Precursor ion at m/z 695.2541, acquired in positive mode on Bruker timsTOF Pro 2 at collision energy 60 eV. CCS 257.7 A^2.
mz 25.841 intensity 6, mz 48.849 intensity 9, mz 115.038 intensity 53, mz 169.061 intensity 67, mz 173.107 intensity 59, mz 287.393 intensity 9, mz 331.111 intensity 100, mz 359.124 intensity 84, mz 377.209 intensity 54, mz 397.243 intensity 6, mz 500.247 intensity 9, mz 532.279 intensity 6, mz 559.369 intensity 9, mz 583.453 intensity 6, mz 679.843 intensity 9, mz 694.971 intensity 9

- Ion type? [2M+Na]+
- Anyone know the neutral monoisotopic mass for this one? 336.1335
- Which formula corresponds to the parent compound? C17H16N6O2
- Give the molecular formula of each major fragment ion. 359.124 C17H16N6NaO2+
- Equivalents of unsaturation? 13
- Which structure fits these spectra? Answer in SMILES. CC1CN(C(=O)c2cn(Cc3ccccn3)nn2)c2cccnc2O1
